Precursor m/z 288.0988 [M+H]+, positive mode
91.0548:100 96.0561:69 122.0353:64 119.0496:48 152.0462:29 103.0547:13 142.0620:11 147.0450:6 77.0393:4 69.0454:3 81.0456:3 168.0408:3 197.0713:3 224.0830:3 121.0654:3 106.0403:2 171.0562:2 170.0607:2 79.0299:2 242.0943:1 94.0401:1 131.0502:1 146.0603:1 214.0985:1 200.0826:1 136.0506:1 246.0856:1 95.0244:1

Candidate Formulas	C9H16F3N3O2S (0.0 ppm), C8H19Cl2N5O2 (-0.2 ppm), C7H10F5N7 (-0.9 ppm), C14H13N3O4 (+3.2 ppm), C8H15F2N3O6 (-4.8 ppm); 34 CHNOPSFCl formulas within 10 ppm
Formula	C14H13N3O4
Diagnostic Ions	91.0548 = benzyl/tropylium, 77.0393 = phenyl
Smiles	O=C(O)Cn1ccc(NC(=O)C2Cc3ccccc3O2)n1
Name	2-[3-(2,3-dihydro-1-benzofuran-2-amido)-1H-pyrazol-1-yl]acetic acid
Instrument	Bruker timsTOF Pro 2
Collision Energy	40 eV
Ccs	168.9
